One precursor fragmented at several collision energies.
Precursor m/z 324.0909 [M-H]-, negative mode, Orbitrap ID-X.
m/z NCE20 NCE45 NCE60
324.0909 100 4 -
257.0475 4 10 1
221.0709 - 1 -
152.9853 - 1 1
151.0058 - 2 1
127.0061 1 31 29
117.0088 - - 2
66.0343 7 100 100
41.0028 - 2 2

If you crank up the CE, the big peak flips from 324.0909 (C18H15ClN3O-) to 66.0343 (C4H4N-).
1. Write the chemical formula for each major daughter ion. 257.0475 C14H10ClN2O-; 66.0343 C4H4N-
2. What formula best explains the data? C18H16ClN3O
3. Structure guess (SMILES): O=C(CC(c1ccccc1)n1cccc1)Nc1ccc(Cl)nc1
4. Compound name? EiM08-39230
